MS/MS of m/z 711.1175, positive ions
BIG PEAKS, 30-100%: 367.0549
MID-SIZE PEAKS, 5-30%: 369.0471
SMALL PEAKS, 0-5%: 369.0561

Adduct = [2M+Na]+
Neutral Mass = 344.0652
Formula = C14H12ClF3N4O
Instrument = Bruker timsTOF Pro 2
Collision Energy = 60 eV
Ccs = 292.1
